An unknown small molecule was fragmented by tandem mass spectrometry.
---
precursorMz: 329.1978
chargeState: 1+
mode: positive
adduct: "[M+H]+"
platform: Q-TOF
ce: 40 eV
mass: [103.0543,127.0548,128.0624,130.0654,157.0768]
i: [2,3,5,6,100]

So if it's [M+H]+, the molecule itself is 329.1978 - 1.0073 = 328.1905 Da.
My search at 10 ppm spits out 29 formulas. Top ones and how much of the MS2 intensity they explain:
C11H24N10S -0.3 ppm, 12%
C9H26FN8O2P +1.5 ppm, 88%
C18H24N4O2 +1.8 ppm, 100%
C13H22F2N8 -9.2 ppm, 12%
C16H23F3N4 +9.3 ppm, 12%
We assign C18H24N4O2, which fits the MS/MS peaks best (+1.8 ppm; RDBE = 9).
Here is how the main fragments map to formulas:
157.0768 C10H9N2+, loss of C8H16N2O2
130.0654 C9H8N+, loss of C9H17N3O2
128.0624 C10H8+, loss of C8H17N4O2
Fragment-to-structure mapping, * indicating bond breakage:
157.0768 *Cc1ccc(-n2cccn2)cc1
In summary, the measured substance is COCC(=O)NC1CCN(Cc2ccc(-n3cccn3)cc2)CC1, of composition C18H24N4O2.
